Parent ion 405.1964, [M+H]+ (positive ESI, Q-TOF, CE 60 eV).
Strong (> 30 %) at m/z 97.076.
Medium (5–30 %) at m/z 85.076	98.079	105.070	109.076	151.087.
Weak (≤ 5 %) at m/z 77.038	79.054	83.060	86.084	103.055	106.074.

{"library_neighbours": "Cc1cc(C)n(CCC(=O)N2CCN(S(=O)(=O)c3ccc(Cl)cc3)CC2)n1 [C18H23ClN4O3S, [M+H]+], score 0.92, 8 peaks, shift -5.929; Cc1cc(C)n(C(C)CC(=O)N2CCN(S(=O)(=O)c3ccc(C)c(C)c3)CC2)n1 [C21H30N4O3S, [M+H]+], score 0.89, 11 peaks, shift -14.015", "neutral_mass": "404.1882", "formula": "C20H28N4O3S", "fragments": "109.076 C6H9N2+; 105.070 C8H9+; 97.076 C5H9N2+", "diagnostic_ions": "77.038 = phenyl", "groups": "amide, sulfonamide, benzene ring, piperazine, pyrazole", "smiles": "Cc1ccc(C)c(S(=O)(=O)N2CCN(C(=O)CCn3nc(C)cc3C)CC2)c1"}
